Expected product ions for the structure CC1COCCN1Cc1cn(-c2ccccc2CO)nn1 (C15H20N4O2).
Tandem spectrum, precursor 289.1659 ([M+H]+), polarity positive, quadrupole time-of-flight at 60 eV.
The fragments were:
strong (>30%): 77.040 103.055 130.066
medium (5-30%): 91.055 114.092 115.055 117.058 128.051
CCS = 169.7
